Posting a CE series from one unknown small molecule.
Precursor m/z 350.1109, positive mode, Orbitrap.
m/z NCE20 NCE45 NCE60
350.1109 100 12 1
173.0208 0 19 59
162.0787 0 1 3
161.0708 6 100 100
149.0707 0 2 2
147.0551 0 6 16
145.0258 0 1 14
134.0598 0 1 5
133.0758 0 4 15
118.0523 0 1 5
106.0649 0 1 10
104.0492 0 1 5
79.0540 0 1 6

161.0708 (C9H9N2O+) becomes the base peak at high energy, while 350.1109 (C17H15F3N3O2+) holds that role at low energy.
Which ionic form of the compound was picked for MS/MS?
[M+H]+
Peak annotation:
173.0208 C8H4F3O+, 161.0708 C9H9N2O+, 147.0551 C8H7N2O+, 145.0258 C7H4F3+, 133.0758 C8H9N2+, 106.0649 C7H8N+
What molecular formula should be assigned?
C17H14F3N3O2
Identify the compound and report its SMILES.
Cn1nccc1-c1ccc(CNC(=O)c2ccccc2C(F)(F)F)o1
